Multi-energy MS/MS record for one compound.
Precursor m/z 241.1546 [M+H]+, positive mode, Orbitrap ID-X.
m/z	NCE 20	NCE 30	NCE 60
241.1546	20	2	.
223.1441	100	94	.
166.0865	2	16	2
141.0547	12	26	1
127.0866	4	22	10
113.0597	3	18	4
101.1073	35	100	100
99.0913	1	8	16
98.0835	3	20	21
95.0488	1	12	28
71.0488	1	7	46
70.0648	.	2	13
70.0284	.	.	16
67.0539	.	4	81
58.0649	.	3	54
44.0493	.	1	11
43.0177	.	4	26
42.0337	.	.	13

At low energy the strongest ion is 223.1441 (C12H19N2O2+), but at high energy 101.1073 (C5H13N2+) outgrows it.
1. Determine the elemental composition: C12H20N2O3
2. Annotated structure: CN1CCN(C(=O)C2C(C(=O)O)C2(C)C)CC1
